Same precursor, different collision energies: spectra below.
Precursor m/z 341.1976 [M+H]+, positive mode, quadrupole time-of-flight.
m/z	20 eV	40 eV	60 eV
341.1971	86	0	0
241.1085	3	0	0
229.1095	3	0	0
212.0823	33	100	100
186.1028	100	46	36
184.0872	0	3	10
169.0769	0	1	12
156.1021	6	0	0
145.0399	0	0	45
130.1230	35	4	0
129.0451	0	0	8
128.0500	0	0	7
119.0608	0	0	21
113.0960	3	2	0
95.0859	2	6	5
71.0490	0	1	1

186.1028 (C11H12N3+) rules the low-energy spectrum, and 212.0823 (C12H10N3O+) rules the high-energy one.
What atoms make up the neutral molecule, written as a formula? C19H24N4O2. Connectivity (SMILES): Cc1ccnc(-c2ccc(NC(=O)NCCC3CCCCO3)cc2)n1. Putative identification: 3-[4-(4-methylpyrimidin-2-yl)phenyl]-1-[2-(oxan-2-yl)ethyl]urea.
